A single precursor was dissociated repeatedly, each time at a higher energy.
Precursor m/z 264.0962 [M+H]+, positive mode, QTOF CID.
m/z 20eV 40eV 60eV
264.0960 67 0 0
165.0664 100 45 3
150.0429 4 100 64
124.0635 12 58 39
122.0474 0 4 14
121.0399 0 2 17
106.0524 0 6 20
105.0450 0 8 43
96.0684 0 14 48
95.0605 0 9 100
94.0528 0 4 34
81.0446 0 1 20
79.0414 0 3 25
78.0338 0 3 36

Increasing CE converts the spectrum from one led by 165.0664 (C8H9N2O2+) to one led by 95.0605 (C5H7N2+).
fragments	165.0664 C8H9N2O2+; 150.0429 C7H6N2O2+; 124.0635 C6H8N2O+; 122.0474 C6H6N2O+; 121.0399 C6H5N2O+; 106.0524 C6H6N2+; 105.0450 C6H5N2+; 96.0684 C5H8N2+
formula	C10H12F3N3O2
smiles	COc1ncc(C)cc1NC(=O)NCC(F)(F)F
